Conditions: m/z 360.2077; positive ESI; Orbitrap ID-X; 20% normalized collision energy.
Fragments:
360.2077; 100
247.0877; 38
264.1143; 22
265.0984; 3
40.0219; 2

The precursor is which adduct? [M+H]+. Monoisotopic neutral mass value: 359.2009. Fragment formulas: 264.1143 C13H15FN3O2+, 247.0877 C13H12FN2O2+. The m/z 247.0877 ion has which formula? C13H12FN2O2+. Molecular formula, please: C20H26FN3O2. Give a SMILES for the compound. CCCOc1cn(-c2ccc(F)cc2)nc1C(=O)NC1CCCCC1C.
